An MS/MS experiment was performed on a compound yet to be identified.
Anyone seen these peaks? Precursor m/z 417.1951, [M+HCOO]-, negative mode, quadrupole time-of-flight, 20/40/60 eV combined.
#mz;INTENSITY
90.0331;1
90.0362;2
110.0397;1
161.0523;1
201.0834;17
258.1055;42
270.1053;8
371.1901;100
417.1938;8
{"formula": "C20H25FN4O2", "smiles": "C1(c2cnn(-c3ccc(F)cc3)c2)C(CNC(=O)C(C)(C)C)CC(=O)N1C"}
